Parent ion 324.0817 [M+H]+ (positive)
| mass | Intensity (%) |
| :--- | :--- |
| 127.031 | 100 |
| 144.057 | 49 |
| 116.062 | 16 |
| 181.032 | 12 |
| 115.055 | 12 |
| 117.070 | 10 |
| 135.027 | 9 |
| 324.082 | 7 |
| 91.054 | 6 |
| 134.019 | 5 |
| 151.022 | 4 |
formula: C14H14FN3O3S
fragments: 144.057 C5H7FN3O+, 135.027 C8H7S+, 127.031 C5H4FN2O+, 117.070 C9H9+, 116.062 C4H7FN3+, 115.055 C9H7+, 91.054 C7H7+
diagnostic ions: 91.054 = benzyl/tropylium
groups: amide; sulfone; benzene ring; pyrazole; aryl fluoride
smiles: Cc1[nH]nc(C(=O)NC2CCS(=O)(=O)c3ccccc32)c1F
instrument: Bruker timsTOF Pro 2
collision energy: stepped 20/40/60 eV
ccs: 169.2
